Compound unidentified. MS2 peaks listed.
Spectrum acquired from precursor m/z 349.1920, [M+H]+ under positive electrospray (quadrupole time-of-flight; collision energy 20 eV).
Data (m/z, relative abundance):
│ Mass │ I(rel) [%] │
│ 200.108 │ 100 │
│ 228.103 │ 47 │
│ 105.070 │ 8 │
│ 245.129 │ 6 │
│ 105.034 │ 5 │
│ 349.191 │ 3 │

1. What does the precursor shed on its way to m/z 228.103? C8H11N
2. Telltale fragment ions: 105.034 = benzoyl
3. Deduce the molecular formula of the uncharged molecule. C22H24N2O2
4. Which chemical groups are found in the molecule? amide, benzene ring, piperidine, pyrrolidine
5. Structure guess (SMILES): CC(NC(=O)C1C2CCC(C2)N1C(=O)c1ccccc1)c1ccccc1
